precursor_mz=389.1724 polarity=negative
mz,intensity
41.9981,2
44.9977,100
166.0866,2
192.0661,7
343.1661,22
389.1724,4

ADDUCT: [M+HCOO]-
NEUTRAL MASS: 344.1736
FORMULA: C19H24N2O4
DIAGNOSTIC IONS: 41.9981 = cyanate
RDBE: 9
GROUPS: alcohol, methoxy, urea, benzene ring
SMILES: COc1cccc(C(O)CNC(=O)NC(C)c2cccc(OC)c2)c1
INSTRUMENT: Orbitrap ID-X
COLLISION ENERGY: NCE 15/20/60 merged
